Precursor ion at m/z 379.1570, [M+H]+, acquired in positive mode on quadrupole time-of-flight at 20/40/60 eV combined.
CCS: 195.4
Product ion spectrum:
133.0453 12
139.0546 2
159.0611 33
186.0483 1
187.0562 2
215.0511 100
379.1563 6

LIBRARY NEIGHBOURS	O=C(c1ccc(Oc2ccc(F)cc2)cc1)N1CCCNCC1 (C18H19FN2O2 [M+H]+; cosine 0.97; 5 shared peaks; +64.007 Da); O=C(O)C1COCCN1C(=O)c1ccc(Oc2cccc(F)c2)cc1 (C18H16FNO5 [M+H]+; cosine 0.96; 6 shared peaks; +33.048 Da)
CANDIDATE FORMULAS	C16H22F4N4S (-1.1 ppm), C21H19FN4O2 (+1.4 ppm), C20H23FO6 (+4.9 ppm), C24H26S2 (+5.6 ppm), C26H19FN2 (-9.3 ppm); 113 CHNOPSFCl formulas within 10 ppm
FORMULA	C21H19FN4O2
FRAGMENTS	215.0511 C13H8FO2+, 159.0611 C11H8F+
SMILES	n1cccnc1N1CCN(C(=O)c2ccc(Oc3ccc(F)cc3)cc2)CC1
